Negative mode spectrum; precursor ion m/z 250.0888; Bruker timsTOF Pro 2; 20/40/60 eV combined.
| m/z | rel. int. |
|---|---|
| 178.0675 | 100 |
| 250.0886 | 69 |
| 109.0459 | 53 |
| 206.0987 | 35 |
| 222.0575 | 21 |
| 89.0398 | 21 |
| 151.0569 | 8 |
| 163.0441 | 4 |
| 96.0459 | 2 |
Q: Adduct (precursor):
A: [M-H]-
Q: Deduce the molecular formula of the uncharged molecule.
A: C13H14FNO3
Q: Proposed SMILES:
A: c1c(C(=O)NC2(C(=O)O)CCC2)ccc(C)c1F
